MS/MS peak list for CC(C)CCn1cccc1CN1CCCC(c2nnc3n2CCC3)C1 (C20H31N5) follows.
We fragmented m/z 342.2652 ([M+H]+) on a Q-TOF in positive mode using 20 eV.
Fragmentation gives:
S (above 30% of base peak): 150.1281 | M (5-30%): 94.0653; 205.1452 | W (below 5%): 342.2649
CCS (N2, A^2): 187.1
